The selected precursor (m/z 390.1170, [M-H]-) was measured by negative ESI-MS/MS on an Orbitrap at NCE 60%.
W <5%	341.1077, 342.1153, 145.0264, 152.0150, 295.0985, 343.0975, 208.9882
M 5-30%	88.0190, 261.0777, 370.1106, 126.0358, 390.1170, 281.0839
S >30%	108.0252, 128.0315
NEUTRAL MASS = 391.1245
PRECURSOR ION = C21H14F2N5O-
FORMULA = C21H15F2N5O
SMILES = C1CC1c1ncc(-c2cnc3[nH]cc(C(=O)c4c(F)ccc(N)c4F)c3c2)cn1
